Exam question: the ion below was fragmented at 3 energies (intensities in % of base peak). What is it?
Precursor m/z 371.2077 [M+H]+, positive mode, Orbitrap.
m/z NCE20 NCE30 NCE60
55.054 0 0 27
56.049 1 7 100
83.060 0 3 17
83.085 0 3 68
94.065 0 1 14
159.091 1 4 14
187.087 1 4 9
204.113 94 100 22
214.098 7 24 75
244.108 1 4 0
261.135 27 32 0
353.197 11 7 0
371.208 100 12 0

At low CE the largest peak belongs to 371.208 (C20H27N4O3+); by high CE, 56.049 (C3H6N+) is largest.
1. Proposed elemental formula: C20H26N4O3
2. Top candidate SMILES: c1ccccc1-n1c(=O)c(NC(=O)CNC(=O)C2CCCCC2)c(C)n1C
